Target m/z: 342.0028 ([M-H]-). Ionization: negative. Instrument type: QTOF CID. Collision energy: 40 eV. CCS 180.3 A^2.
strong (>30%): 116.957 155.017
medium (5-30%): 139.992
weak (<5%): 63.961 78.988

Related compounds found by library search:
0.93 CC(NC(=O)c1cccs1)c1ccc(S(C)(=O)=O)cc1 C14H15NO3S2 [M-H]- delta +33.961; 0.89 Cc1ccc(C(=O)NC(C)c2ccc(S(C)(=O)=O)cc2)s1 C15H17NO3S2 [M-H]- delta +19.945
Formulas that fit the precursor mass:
C14H14ClNO3S2 (-0.8 ppm), C12H10FN3O4S2 (+1.2 ppm), C8H14F4NO3PS2 (+3.5 ppm), C10H15FNO5PS2 (-3.7 ppm), C13H11Cl2N3O4 (-7.5 ppm); 112 CHNOPSFCl formulas within 10 ppm
Based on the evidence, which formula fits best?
C14H14ClNO3S2
Exercise: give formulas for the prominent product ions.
155.017 C7H7O2S-, 116.957 C4H2ClS-
What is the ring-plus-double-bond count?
8
Which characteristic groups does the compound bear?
amide, sulfone, benzene ring, thiophene, aryl chloride
What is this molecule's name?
3-chloro-N-[1-(4-methanesulfonylphenyl)ethyl]thiophene-2-carboxamide
Identify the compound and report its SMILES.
C(C)(NC(=O)c1sccc1Cl)c1ccc(S(C)(=O)=O)cc1
